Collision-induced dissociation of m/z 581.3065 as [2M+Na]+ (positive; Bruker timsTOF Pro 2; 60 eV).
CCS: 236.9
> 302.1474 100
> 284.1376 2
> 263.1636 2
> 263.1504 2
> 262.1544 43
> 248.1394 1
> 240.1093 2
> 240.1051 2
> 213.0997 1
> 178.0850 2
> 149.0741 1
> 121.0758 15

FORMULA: C14H21N3O3
FRAGMENTS: 302.1474 C14H21N3NaO3+, 262.1544 C14H20N3O2+, 121.0758 C7H9N2+
SMILES: CNC(=O)C1(COC)CCCN1C(=O)c1ccn(C)c1
